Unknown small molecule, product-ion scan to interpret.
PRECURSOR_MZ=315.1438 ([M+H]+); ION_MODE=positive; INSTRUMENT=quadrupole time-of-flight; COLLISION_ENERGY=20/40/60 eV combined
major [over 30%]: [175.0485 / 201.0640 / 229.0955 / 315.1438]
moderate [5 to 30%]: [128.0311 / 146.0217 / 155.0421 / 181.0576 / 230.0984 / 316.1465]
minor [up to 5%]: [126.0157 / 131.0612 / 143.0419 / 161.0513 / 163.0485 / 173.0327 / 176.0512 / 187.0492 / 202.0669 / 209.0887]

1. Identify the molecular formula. C14H17F3N4O
2. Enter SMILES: FC(F)(F)c1cccc(N2CCCC(N3CCNC3=O)C2)n1
